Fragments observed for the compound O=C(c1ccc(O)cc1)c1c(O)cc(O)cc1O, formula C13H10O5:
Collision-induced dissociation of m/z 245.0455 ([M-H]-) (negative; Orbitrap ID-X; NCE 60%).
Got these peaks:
41.003 5
63.023 22
65.003 49
83.013 20
93.034 100
107.013 23
151.003 8
161.024 3
